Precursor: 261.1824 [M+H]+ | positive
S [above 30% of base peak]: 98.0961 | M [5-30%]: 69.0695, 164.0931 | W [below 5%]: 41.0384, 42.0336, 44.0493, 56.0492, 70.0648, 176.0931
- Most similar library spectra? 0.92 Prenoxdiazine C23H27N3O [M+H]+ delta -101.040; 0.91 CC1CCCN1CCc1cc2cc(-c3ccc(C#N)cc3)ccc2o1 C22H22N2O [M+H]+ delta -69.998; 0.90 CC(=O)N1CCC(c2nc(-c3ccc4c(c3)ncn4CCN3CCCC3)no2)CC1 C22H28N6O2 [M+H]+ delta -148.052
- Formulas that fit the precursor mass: C15H23F3 (-0.2 ppm), C13H20N6 (+0.7 ppm), C10H21FN6O (-3.7 ppm)
- Candidate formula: C13H20N6
- Which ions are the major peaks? 164.0931 C7H10N5+, 98.0961 C6H12N+, 69.0695 C5H9+, 56.0492 C3H6N+, 44.0493 C2H6N+
- Structural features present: secondary amine; piperidine; pyrazole; pyrimidine
- Structure, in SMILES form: CN(CC1CCNCC1)c1ncnc2c1cnn2C
- Which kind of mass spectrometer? Orbitrap ID-X
- Energy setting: NCE 60%
